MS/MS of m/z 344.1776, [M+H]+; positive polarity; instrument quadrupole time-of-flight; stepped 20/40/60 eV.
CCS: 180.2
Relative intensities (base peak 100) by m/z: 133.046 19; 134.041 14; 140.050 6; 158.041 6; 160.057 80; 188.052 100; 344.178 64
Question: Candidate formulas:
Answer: C19H22FN3O2 (+2.1 ppm), C12H30N3O4PS (+2.5 ppm), C12H27F2N5S2 (+8.0 ppm); 46 CHNOPSFCl formulas within 10 ppm
Question: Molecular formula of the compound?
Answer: C19H22FN3O2
Question: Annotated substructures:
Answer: amide; lactam; benzene ring; pyridine; aryl fluoride
Question: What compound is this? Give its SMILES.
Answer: CCCN1CC(CNC(=O)c2cc3ccc(F)cc3nc2C)CC1=O
